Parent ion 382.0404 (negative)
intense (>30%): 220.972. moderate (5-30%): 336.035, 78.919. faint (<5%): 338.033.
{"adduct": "[M+HCOO]-", "formula": "C14H16BrN3O2", "precursor_ion": "C15H17BrN3O4-", "fragments": "336.035 C14H15BrN3O2-, 220.972 C9H6BrN2-, 78.919 Br-", "name": "(2R,3S)-4-[(2-bromo-4-cyanophenyl)methyl]-2-methylmorpholine-3-carboxamide", "smiles": "C1(C)OCCN(Cc2ccc(C#N)cc2Br)C1C(N)=O", "instrument": "Bruker timsTOF Pro 2", "collision_energy": "20 eV", "ccs": "177.2"}
